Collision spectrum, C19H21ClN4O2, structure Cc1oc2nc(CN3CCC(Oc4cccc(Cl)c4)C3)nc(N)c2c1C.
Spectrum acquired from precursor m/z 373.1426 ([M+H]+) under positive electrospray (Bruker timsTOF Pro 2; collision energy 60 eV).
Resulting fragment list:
**Large (30-100%)** 135.0556,149.0713,176.0823
**Medium (5-30%)** 80.0495,92.0498,94.0650,107.0606,108.0450,117.0450,121.0763,122.0606,131.0607,137.0699,147.0556,159.0553
